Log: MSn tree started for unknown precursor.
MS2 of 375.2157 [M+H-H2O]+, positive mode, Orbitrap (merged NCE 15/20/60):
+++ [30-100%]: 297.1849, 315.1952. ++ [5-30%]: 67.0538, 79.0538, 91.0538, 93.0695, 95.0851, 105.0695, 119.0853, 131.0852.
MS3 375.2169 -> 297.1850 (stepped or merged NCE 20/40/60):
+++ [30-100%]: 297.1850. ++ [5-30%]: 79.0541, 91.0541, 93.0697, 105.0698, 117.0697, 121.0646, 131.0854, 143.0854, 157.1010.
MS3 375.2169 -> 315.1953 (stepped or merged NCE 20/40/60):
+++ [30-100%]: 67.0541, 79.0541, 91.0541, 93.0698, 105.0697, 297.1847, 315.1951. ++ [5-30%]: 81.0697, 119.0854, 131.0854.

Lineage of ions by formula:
C22H31O5+ -(C2H6O3)-> C20H25O2+
C22H31O5+ -(C2H4O2)-> C20H27O3+
1. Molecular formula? C22H32O6
2. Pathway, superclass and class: Terpenoids / Diterpenoids
3. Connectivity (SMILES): CC(=O)OCC12CCC(C)C(C)(CCC3=CC(=O)OC3)C1CC(O)C=C2CO
4. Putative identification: Blinin
5. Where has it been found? Eschenbachia blinii
